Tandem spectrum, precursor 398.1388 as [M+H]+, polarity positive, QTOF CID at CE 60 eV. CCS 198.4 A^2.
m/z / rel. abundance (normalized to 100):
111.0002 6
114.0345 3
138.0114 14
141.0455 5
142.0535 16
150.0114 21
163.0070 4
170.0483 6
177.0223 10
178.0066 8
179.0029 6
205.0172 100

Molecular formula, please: C20H20ClN5O2. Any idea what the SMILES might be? C1CN(c2cccc(CNC(=O)c3cnn(-c4ccccc4Cl)c3)n2)CCO1.
